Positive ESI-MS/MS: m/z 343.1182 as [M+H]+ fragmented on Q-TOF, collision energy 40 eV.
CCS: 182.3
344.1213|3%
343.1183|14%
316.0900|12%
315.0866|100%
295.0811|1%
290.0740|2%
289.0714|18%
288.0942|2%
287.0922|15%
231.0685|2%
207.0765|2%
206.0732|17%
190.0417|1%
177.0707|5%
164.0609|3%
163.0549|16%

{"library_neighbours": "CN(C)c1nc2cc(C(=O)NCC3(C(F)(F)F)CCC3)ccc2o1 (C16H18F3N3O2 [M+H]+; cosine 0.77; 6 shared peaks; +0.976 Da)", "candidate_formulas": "C15H15ClN8 (+0.3 ppm), C10H12F2N10O2 (-1.0 ppm), C10H20FN4O6P (+1.4 ppm), C15H14F4N4O (+1.6 ppm), C12H20F6O2S (+6.1 ppm); 81 CHNOPSFCl formulas within 10 ppm", "formula": "C15H14F4N4O", "fragments": "315.0866 C13H11F4N4O+, 289.0714 C11H9F4N4O+, 287.0922 C12H11F4N4+", "name": "N-cyclobutyl-3-fluoro-4-(1H-1,2,4-triazol-1-yl)-N-(2,2,2-trifluoroethyl)benzamide", "smiles": "O=C(c1ccc(-n2cncn2)c(F)c1)N(CC(F)(F)F)C1CCC1"}
